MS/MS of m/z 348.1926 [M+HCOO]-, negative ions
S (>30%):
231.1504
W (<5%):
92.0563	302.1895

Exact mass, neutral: 303.1947
MolecularFormula: C17H25N3O2
Annotated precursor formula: C18H26N3O4-
Interpreted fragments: 231.1504 C14H19N2O-
Which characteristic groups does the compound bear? amide; aniline nitrogen; benzene ring
Write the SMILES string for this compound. Cc1cccc(N(CCC(N)=O)CC(=O)NC2CCCC2)c1
MS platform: Bruker timsTOF Pro 2
CE: 40 eV
CCS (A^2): 187.6
